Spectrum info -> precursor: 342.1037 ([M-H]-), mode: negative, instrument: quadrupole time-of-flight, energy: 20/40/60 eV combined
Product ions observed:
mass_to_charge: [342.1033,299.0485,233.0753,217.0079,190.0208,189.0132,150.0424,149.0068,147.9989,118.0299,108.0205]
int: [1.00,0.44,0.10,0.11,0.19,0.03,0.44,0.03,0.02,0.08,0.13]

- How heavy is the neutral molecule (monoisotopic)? 343.1103
- What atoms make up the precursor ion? C16H16N5O2S-
- Label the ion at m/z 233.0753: C12H13N2OS-
- Elemental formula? C16H17N5O2S
- Key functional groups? amide; benzene ring; thiazole
- Proposed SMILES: CC(C)Oc1ccc(-c2csc(NC(=O)Cn3cncn3)n2)cc1
- Known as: N-{4-[4-(propan-2-yloxy)phenyl]-1,3-thiazol-2-yl}-2-(1H-1,2,4-triazol-1-yl)acetamide
